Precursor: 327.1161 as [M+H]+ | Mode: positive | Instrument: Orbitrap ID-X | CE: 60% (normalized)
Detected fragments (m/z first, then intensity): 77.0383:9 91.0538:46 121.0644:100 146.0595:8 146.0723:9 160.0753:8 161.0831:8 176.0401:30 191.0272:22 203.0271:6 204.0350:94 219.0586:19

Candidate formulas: C18H18N2O2S (-0.2 ppm), C14H21ClF2O4 (-2.5 ppm), C15H19FN2O3S (-3.7 ppm); 31 CHNOPSFCl formulas within 5 ppm. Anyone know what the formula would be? C18H18N2O2S. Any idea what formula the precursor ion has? C18H19N2O2S+. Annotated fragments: 219.0586 C11H11N2OS+; 204.0350 C10H8N2OS+; 203.0271 C10H7N2OS+; 191.0272 C9H7N2OS+; 176.0401 C9H8N2S+; 121.0644 C8H9O+; 91.0538 C7H7+; 77.0383 C6H5+. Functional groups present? methoxy, aniline nitrogen, benzene ring, thiazole. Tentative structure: COc1ccc(Nc2nc(Cc3cccc(OC)c3)cs2)cc1.
